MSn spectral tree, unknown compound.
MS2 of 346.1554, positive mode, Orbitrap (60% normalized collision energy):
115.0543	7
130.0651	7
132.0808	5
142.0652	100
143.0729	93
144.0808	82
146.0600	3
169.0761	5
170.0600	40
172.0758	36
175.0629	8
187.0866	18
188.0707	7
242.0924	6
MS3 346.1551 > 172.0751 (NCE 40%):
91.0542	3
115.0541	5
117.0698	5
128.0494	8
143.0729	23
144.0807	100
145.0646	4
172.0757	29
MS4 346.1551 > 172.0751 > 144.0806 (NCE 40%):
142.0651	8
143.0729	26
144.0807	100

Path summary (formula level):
C21H20N3O2+ -(C10H10N2O)-> C11H10NO+ -(CO)-> C10H10N+
Ion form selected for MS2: [M+H]+. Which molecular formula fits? C21H19N3O2. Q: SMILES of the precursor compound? Cc1ccnc2ccc(C(=O)N3Cc4ccccc4CC3C(N)=O)cc12.
